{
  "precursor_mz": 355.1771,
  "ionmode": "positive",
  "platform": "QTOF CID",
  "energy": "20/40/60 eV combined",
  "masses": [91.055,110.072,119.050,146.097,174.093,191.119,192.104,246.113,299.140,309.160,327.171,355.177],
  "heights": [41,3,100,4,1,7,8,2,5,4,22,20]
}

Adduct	[M+H]+
Formula	C19H22N4O3
Smiles	Cc1ccc(C(=O)NC2CC(C(=O)O)CC2n2cc(C3CC3)nn2)cc1
